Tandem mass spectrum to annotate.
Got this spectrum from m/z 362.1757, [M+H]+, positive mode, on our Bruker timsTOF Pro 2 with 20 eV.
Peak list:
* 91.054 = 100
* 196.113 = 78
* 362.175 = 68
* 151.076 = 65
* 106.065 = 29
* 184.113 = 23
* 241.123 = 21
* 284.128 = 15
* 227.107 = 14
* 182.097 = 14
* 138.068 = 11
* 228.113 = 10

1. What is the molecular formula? C23H23NO3
2. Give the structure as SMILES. CCOc1ccc(OCC(=O)Nc2ccccc2Cc2ccccc2)cc1
